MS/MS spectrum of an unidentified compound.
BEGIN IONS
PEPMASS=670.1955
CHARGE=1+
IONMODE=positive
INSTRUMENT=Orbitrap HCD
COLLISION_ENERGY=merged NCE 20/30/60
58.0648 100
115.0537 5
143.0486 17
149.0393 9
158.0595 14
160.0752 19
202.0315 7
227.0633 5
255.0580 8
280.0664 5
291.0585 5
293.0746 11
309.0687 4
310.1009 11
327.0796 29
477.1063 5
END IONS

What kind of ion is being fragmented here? [M+H]+. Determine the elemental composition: C35H32FN5O4S2. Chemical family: Tetrahydroisoquinolines. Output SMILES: CN(C)CC#Cc1ccc(OCCCc2sc(N3CCc4cccc(C(=O)Nc5nc6ccccc6s5)c4C3)nc2C(=O)O)c(F)c1.
